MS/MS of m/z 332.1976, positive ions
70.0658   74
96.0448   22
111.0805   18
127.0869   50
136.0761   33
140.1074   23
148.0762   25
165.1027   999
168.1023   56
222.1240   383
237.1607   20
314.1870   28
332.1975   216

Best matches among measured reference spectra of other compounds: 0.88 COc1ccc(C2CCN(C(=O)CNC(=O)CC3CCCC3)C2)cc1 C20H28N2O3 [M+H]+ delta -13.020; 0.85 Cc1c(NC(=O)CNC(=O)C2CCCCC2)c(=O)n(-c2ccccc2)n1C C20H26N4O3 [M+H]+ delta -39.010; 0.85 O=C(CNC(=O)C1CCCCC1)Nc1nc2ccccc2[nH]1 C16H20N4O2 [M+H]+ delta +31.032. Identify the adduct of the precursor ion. [M+H]+. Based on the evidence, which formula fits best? C18H25N3O3. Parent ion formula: C18H26N3O3+. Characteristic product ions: 70.0658 = pyrrolinium (proline/pyrrolidine immonium). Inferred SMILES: C1(CC(=O)NCC(=O)N2CCC(Oc3ccccn3)C2)CCCC1. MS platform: Bruker timsTOF Pro 2. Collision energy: 20 eV. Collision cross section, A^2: 176.5.
